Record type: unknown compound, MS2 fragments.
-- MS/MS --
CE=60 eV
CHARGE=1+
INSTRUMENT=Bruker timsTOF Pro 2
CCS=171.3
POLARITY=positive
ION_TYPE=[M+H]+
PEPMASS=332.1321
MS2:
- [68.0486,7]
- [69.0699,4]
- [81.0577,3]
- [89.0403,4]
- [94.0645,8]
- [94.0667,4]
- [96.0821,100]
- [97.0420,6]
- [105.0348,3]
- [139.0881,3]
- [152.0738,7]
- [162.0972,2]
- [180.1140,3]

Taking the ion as [M+H]+, the neutral mass is 332.1321 - 1.0073 = 331.1248 Da.
57 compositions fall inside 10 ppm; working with C13H16F3N5O2 (-2.4 ppm; RDBE 7).
The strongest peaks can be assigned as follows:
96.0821 C6H10N+, loss of C7H7F3N4O2
94.0645 C6H8N+, loss of C7H9F3N4O2
69.0699 C5H9+, loss of C8H8F3N5O2
68.0486 C4H6N+, loss of C9H11F3N4O2
Structural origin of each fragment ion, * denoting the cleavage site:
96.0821 *CN1CCCCC1*
94.0645 *CN1CCCCC1*
The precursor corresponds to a C13H16F3N5O2 species with structure Cc1nc(CN2CCCCC2c2nnc(CC(F)(F)F)o2)no1.
